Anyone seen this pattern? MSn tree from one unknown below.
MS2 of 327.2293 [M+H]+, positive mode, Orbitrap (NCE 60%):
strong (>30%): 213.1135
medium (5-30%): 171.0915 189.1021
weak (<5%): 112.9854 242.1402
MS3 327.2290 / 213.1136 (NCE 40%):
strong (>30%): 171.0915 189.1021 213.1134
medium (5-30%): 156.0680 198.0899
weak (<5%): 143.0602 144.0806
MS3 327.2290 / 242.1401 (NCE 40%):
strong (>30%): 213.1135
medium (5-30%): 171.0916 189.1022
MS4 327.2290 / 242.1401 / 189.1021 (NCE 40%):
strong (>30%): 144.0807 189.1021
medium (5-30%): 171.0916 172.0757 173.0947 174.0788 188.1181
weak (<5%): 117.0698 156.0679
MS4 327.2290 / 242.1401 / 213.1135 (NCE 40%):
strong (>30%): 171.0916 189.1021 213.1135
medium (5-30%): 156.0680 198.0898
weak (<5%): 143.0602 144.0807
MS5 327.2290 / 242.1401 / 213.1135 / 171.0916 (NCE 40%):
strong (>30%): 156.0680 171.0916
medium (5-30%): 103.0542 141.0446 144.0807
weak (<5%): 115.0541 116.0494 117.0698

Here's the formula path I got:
C18H27N6+, minus C6H14N2 gives C12H13N4+
C18H27N6+, minus C5H11N gives C13H16N5+, minus CH3N gives C12H13N4+, minus CH2N2 gives C11H11N2+
- So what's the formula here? C18H26N6
- Structural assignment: CCCCN1CN=C(Nc2nc(C)c3cc(CC)ccc3n2)NC1
- What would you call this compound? N-(5-butyl-1,4,5,6-tetrahydro-1,3,5-triazin-2-yl)-6-ethyl-4-methylquinazolin-2-amine
